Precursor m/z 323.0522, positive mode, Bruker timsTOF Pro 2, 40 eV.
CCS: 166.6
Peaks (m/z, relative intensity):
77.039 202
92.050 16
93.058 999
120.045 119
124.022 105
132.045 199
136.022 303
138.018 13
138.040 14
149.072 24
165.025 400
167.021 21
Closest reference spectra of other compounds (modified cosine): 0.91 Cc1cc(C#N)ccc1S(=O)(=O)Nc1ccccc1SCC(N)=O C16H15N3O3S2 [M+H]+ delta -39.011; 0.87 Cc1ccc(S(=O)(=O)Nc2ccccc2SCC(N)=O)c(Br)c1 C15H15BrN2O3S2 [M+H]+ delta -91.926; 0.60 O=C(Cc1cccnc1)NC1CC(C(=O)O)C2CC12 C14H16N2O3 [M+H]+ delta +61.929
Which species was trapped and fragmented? [M+H]+
Neutral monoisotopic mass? 322.0446
So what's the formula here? C14H14N2O3S2
What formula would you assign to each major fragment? 165.025 C8H7NOS+, 136.022 C7H6NS+, 124.022 C6H6NS+, 93.058 C6H7N+, 77.039 C6H5+
Diagnostic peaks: 77.039 = phenyl
Structure, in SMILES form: NC(=O)CSc1ccccc1NS(=O)(=O)c1ccccc1
